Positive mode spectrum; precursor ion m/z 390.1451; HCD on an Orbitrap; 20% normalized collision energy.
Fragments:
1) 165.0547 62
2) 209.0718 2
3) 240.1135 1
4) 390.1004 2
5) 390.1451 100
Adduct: [M+H]+
Formula: C22H19N3O4
Fragments: 165.0547 C9H9O3+
Rdbe: 15
Smiles: COc1cccc(OC)c1C(=O)NCc1ccc(-c2nc3ncccc3o2)cc1
